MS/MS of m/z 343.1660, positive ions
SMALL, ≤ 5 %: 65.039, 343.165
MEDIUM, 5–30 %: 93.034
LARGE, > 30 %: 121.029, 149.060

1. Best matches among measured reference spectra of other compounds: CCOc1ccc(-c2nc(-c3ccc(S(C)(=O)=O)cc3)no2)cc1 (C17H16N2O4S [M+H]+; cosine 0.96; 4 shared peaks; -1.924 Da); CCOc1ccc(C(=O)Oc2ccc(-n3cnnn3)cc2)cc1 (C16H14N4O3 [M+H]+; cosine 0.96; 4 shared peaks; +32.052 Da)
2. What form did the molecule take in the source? [M+H]+
3. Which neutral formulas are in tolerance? C19H22N2O4 (+2.2 ppm), C19H23ClN4 (-7.0 ppm), C10H21F3N8S (+7.4 ppm); 56 CHNOPSFCl formulas within 10 ppm
4. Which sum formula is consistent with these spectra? C19H22N2O4
5. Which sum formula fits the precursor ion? C19H23N2O4+
6. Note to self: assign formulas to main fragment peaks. 149.060 C9H9O2+; 121.029 C7H5O2+; 93.034 C6H5O+
7. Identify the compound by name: N-[1-(4-ethoxybenzoyl)piperidin-4-yl]furan-3-carboxamide
8. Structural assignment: CCOc1ccc(C(=O)N2CCC(NC(=O)c3ccoc3)CC2)cc1
9. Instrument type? Bruker timsTOF Pro 2
10. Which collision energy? 20/40/60 eV combined
11. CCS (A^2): 188.1
